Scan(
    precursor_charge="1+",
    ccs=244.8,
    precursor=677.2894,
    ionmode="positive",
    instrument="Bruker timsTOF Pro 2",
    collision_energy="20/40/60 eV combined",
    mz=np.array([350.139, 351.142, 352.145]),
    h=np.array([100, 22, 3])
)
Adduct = [2M+Na]+
Formula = C17H18FN5O
